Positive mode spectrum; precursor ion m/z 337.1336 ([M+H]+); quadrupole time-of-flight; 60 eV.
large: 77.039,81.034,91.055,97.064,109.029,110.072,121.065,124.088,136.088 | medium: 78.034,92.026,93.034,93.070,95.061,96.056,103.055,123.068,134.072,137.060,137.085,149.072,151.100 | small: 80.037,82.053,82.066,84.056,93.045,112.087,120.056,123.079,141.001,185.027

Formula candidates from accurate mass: C15H20N4O3S (+2.1 ppm), C10H21ClN8OS (+4.7 ppm), C17H21ClN2O3 (+6.7 ppm); 65 CHNOPSFCl formulas within 10 ppm. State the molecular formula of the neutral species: C15H20N4O3S. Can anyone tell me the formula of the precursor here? C15H21N4O3S+. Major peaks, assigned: 124.088 C6H10N3+; 121.065 C8H9O+; 110.072 C5H8N3+; 91.055 C7H7+; 77.039 C6H5+. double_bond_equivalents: 8. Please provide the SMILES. CCOc1ccc(S(=O)(=O)NC2CCc3nnc(C)n3C2)cc1. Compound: 4-ethoxy-N-{3-methyl-5H,6H,7H,8H-[1,2,4]triazolo[4,3-a]pyridin-6-yl}benzene-1-sulfonamide.
